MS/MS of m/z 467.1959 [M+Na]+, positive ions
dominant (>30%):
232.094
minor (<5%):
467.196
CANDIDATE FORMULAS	C16H30F6N2O5 (+1.8 ppm), C21H34Cl2N4O2 (+1.8 ppm), C27H29ClN4 (-3.1 ppm), C27H28N2O4 (+4.0 ppm); 74 CHNOPSFCl formulas within 5 ppm
FORMULA	C27H28N2O4
GROUPS	amide, methoxy, benzene ring, indole
SMILES	CCN(C(=O)COc1ccccc1OC)C(c1ccc(OC)cc1)c1c[nH]c2ccccc12
INSTRUMENT	Orbitrap ID-X
COLLISION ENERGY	20% (normalized)
